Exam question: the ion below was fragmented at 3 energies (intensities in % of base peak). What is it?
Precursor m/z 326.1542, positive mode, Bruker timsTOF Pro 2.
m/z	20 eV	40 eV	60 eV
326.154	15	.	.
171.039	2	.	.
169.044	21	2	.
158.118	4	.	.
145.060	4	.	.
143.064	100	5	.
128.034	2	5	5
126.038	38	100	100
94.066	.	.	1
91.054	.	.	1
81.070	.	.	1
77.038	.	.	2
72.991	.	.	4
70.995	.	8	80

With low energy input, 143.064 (C6H11N2S+) is the prominent product ion; with high energy input, 126.038 (C6H8NS+) is.
ADDUCT	[M+H]+
FRAGMENTS	169.044 C7H9N2OS+, 143.064 C6H11N2S+, 126.038 C6H8NS+
FORMULA	C15H23N3O3S
SMILES	CCc1nc(CNC(=O)NC2CCOC3(CCOC3)C2)cs1
